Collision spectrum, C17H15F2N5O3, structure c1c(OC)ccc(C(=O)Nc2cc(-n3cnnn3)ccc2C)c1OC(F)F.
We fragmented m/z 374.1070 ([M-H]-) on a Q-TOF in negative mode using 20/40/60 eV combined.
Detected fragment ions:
LARGE [above 30% of base peak] at m/z 146.073,296.105,324.111 [C16H14N5O3-].
MEDIUM [5-30%] at m/z 108.022,135.009,144.057 [C8H6N3-],145.065,156.057,172.052,263.071,278.094,374.108 [C17H14F2N5O3-].
SMALL [below 5%] at m/z 123.046 [C7H7O2-].
Collision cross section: 186.6
